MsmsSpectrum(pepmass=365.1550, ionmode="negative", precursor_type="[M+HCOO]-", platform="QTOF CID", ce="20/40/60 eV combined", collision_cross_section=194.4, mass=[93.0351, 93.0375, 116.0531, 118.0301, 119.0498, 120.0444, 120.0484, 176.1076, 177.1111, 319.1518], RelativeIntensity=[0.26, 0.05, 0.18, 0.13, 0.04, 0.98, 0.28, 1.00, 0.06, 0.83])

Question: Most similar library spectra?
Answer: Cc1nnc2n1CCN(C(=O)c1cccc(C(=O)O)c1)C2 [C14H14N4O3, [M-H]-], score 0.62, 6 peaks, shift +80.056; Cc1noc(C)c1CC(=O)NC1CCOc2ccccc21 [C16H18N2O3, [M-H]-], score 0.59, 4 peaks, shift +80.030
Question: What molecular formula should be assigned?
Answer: C17H24N2O2S
Question: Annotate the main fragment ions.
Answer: 176.1076 C11H14NO-; 120.0444 C7H6NO-; 119.0498 C8H7O-; 118.0301 C7H4NO-; 116.0531 C5H10NS-; 93.0351 C6H5O-
Question: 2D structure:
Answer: N(C(=O)NC1CC(C)(C)Oc2ccccc21)C1CCSCC1
